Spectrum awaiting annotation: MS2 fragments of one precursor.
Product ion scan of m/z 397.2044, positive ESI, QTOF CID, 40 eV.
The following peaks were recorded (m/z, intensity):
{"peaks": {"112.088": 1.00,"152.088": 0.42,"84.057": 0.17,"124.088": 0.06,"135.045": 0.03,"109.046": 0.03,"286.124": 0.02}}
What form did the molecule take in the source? [M+H]+
What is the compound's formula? C22H25FN4O2
2D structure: CCn1c(C)nnc1CNC(Cc1ccc(F)cc1)C1COc2ccccc2O1
